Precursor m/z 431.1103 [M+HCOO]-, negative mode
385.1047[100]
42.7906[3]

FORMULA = C17H18ClF3N4O
GROUPS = amide, tertiary amine, benzene ring, pyrrolidine, pyrazole, trifluoromethyl, aryl chloride
SMILES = O=C(NCC1CCN(CC(F)(F)F)C1)c1cc(-c2ccccc2Cl)n[nH]1
INSTRUMENT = Orbitrap ID-X
COLLISION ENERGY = NCE 15%
